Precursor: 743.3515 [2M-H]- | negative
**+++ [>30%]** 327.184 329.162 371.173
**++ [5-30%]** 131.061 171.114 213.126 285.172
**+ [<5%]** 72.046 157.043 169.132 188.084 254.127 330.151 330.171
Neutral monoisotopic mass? 372.1798. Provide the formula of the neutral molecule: C19H24N4O4. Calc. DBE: 10. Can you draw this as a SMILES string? CC(=O)N(CC(=O)O)C1CCCN(C(=O)Cc2cn3ccccc3n2)CC1. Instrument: Bruker timsTOF Pro 2. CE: 60 eV. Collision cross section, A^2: 257.3.
